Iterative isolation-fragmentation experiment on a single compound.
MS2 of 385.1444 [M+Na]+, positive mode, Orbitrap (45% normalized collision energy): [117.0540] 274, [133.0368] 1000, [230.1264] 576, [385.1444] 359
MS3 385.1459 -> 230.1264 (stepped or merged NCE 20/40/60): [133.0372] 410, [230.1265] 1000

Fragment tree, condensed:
C18H20F2N4NaO2+ -(C7H3F2NO)-> C11H17N3NaO+
Predicted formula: C18H20F2N4O2. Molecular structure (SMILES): Cc1cnc(OCC2CCCN(C(=O)Nc3c(F)cccc3F)C2)nc1.
